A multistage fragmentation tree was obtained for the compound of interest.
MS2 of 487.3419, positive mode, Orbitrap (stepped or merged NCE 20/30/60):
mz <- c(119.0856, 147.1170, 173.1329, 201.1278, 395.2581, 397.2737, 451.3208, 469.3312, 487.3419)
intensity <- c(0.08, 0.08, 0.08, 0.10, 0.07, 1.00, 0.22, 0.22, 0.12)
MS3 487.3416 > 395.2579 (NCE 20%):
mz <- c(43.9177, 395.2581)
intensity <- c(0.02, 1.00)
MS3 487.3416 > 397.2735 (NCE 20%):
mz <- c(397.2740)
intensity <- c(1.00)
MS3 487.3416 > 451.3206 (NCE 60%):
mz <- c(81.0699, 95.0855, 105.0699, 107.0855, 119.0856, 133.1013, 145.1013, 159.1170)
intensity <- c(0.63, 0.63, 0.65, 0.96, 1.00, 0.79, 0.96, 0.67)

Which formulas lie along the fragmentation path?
C30H47O5+ -(C4H12O2)-> C26H35O3+
C30H47O5+ -(C4H10O2)-> C26H37O3+
C30H47O5+ -(H4O2)-> C30H43O3+
ADDUCT	[M+H]+
FORMULA	C30H46O5
NAME	11-Anhydro-16-oxoalisol A
SMILES	CC1(C)C(=O)CCC2(C)C1CCC1(C)C2C=CC2=C(C(C)CC(O)C(O)C(C)(C)O)C(=O)CC21C
